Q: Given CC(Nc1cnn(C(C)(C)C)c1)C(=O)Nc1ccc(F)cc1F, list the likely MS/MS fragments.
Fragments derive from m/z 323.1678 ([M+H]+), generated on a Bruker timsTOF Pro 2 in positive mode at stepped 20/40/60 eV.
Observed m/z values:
```
(81.045,3)
(83.048,3)
(83.061,12)
(93.045,3)
(95.061,5)
(110.072,100)
(166.135,95)
(267.107,79)
(323.169,7)
```
CCS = 179.8
